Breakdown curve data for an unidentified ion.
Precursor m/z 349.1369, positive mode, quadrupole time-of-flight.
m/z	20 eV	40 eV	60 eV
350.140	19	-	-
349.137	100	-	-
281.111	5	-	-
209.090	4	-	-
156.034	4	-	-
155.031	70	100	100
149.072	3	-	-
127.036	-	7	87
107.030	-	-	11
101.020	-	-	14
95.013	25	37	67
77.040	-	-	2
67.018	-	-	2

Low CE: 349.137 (C18H19F2N2O3+) most intense. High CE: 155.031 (C8H5F2O+) most intense.
Which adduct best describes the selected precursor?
[M+H]+
Formula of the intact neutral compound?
C18H18F2N2O3
Compound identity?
1-(2,4-difluoro-5-methylbenzoyl)-4-(furan-3-carbonyl)-1,4-diazepane
Canonical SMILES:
Cc1cc(C(=O)N2CCCN(C(=O)c3ccoc3)CC2)c(F)cc1F
